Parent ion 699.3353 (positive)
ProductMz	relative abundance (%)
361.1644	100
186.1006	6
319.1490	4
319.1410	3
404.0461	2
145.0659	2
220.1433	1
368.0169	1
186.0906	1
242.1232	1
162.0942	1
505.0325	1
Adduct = [2M+Na]+
Formula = C19H22N4O2
Smiles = CC(Oc1ccccc1C#N)C(=O)N1CCCCC1Cn1cccn1
Instrument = Bruker timsTOF Pro 2
Collision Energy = 20/40/60 eV combined
Ccs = 253.7
